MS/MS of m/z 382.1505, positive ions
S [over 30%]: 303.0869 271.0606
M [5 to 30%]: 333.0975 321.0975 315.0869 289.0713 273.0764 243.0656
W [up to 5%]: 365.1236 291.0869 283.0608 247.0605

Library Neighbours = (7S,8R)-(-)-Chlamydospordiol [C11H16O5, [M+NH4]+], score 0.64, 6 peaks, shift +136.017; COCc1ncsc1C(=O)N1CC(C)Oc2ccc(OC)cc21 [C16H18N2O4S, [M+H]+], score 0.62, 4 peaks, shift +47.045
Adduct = [M+NH4]+
Neutral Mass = 364.1158
Formula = C18H20O8
Fragments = 321.0975 C16H17O7+, 303.0869 C16H15O6+, 289.0713 C15H13O6+, 271.0606 C15H11O5+, 243.0656 C14H11O4+
Class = Indanes / Indanones
Smiles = COC(=O)CC1CC2(C(=O)c3c(O)cccc3C2(O)C(=O)OC)C(C)O1
Instrument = Orbitrap ID-X
Collision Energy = NCE 20
